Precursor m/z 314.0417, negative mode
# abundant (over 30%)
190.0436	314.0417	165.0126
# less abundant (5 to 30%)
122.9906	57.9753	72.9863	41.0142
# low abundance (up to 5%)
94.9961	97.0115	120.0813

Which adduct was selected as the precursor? [M-H]-
Possible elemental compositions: C14H9N3O6 (-0.5 ppm), C11H13ClF3NO4 (+1.4 ppm), C15H7F6N (+2.2 ppm), C15H13N3OS2 (-3.3 ppm); 35 CHNOPSFCl formulas within 5 ppm
Which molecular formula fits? C15H13N3OS2
Structure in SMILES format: O=C(Cc1cccs1)Nc1nnc(Cc2ccccc2)s1
Instrument: Orbitrap ID-X
Collision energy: merged NCE 20/30/60
